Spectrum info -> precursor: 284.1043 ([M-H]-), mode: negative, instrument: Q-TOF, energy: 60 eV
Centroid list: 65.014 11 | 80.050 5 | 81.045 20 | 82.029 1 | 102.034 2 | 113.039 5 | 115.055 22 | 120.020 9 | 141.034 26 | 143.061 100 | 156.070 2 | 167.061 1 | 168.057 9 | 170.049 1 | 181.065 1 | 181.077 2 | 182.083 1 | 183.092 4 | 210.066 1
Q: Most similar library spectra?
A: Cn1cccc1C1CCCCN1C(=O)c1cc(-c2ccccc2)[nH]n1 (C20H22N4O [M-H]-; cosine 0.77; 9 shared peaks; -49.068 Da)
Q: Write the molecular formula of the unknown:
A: C15H15N3O3
Q: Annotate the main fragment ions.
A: 143.061 C9H7N2-, 120.020 C5H2N3O-, 65.014 C3HN2-
Q: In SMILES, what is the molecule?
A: O=C(O)CN(C(=O)c1cc(-c2ccccc2)[nH]n1)C1CC1
